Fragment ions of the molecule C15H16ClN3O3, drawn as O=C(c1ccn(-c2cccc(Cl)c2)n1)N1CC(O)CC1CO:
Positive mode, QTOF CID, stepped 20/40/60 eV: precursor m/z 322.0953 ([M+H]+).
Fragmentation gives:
[82.065 , 0.07 "C5H8N+" / 100.076 , 0.29 "C5H10NO+" / 111.000 , 0.04 "C6H4Cl+" / 114.034 , 0.08 / 115.042 , 0.09 / 141.046 , 0.07 / 142.053 , 0.47 "C9H6N2+" / 150.011 , 0.05 / 205.017 , 1.00 "C10H6ClN2O+" / 304.086 , 0.06 "C15H15ClN3O2+" / 322.096 , 0.43 "C15H17ClN3O3+"]
Ion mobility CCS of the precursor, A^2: 176.4
